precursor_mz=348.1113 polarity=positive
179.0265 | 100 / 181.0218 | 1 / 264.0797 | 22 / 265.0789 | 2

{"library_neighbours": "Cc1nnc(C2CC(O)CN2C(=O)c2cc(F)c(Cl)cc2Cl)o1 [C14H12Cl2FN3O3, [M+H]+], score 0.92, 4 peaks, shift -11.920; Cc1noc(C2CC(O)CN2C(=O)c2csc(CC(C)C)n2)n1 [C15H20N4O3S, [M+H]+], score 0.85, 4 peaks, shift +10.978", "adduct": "[M+H]+", "candidate_formulas": "C17H18ClN3O3 (+1.0 ppm), C12H21ClF3N3OS (-1.6 ppm), C12H14N9O2P (+9.3 ppm); 79 CHNOPSFCl formulas within 10 ppm", "formula": "C17H18ClN3O3", "fragments": "264.0797 C14H15ClNO2+; 179.0265 C10H8ClO+", "smiles": "Cc1nnc(C2CC(O)CN2CC2=Cc3cc(Cl)ccc3OC2)o1", "instrument": "Bruker timsTOF Pro 2", "collision_energy": "20 eV", "ccs": "252.0"}
